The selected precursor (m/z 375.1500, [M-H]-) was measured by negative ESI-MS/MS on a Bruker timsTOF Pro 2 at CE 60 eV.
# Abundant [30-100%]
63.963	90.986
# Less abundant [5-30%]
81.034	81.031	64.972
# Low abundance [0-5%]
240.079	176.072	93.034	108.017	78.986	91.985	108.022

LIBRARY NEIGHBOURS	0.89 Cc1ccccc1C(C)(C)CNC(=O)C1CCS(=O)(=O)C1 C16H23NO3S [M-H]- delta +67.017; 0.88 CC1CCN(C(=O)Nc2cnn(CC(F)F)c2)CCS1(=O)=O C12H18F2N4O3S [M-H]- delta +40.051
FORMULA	C18H24N4O3S
PRECURSOR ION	C18H23N4O3S-
GROUPS	sulfone, urea, benzene ring, pyrazole
SMILES	CC1(C)CCN(C(=O)Nc2cnn(Cc3ccccc3)c2)CCS1(=O)=O
